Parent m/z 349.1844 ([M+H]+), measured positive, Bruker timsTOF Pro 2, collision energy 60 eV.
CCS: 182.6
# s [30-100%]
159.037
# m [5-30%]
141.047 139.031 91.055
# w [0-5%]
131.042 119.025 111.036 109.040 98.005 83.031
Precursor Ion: C18H23F2N4O+
Formula: C18H22F2N4O
Rdbe: 9
Groups: amide; tertiary amine; benzene ring; piperazine; pyrazole
Smiles: CC1CN(Cc2ccccc2)CCN1C(=O)c1cnn(C)c1C(F)F
